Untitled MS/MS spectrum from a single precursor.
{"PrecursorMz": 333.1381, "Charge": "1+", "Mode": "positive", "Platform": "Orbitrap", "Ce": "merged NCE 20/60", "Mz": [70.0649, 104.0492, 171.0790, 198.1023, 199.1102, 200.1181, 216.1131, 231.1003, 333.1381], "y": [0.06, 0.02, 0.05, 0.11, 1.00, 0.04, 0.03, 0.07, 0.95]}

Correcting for [M+H]+, the parent compound comes out at 333.1381 - 1.0073 = 332.1308 Da.
Candidates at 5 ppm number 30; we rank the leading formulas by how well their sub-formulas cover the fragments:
C16H20N4O2S +0.4 ppm, 100%
C11H20F4N4OS +4.3 ppm, 99%
C16H17F5N2 -1.1 ppm, 95%
C11H15F3N8O -3.8 ppm, 95%
Going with C16H20N4O2S here - most fragments fit it, +0.4 ppm off, RDBE 9.
Annotated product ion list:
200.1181 C12H14N3+, loss of C4H7NO2S
199.1102 C12H13N3+, loss of C4H8NO2S
198.1023 C12H12N3+, loss of C4H9NO2S
171.0790 C10H9N3+, loss of C6H12NO2S
70.0649 C4H8N+, loss of C12H13N3O2S; pyrrolinium (proline/pyrrolidine immonium)
Substructures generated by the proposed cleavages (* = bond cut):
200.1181 *c1cccc(-c2nnc3n2CCCC3)c1
199.1102 *c1cccc(-c2nnc3n2CCCC3)c1
198.1023 *c1cccc(-c2nnc3n2CCCC3)c1
70.0649 *N1CCCC1
Formula C16H20N4O2S - structure O=S(=O)(c1cccc(-c2nnc3n2CCCC3)c1)N1CCCC1.
